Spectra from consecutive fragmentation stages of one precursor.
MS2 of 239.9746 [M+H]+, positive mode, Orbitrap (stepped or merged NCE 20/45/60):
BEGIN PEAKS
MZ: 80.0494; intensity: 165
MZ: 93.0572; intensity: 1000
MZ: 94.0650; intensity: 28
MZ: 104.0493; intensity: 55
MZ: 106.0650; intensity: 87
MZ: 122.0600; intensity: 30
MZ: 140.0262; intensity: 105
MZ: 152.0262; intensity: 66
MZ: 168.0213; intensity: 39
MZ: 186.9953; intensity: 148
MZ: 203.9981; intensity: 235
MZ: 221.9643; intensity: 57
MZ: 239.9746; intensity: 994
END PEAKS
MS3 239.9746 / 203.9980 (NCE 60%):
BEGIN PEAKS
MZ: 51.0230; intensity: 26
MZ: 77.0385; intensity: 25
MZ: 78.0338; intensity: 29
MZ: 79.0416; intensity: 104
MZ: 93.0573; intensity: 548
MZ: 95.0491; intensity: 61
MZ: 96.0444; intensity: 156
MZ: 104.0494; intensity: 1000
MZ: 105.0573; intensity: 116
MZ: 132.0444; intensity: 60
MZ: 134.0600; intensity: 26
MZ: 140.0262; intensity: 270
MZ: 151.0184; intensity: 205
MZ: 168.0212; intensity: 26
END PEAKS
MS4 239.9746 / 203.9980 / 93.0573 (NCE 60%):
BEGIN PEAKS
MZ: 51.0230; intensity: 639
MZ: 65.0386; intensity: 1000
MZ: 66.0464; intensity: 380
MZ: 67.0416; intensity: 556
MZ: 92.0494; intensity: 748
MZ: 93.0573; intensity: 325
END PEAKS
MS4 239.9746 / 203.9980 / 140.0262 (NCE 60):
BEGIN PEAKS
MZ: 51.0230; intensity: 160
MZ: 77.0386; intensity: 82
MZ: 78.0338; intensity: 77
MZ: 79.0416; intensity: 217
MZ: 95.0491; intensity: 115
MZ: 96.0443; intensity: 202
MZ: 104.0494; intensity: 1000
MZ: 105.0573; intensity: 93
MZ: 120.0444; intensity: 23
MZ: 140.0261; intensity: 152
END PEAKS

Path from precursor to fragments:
C8H9Cl3NO+, minus ClH gives C8H8Cl2NO+, minus C2HCl2O gives C6H7N+
C8H9Cl3NO+, minus ClH gives C8H8Cl2NO+, minus CHClO gives C7H7ClN+
So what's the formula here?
C8H8Cl3NO
Structure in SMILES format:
OC(Cc1ccncc1)C(Cl)(Cl)Cl
Name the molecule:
PETCM
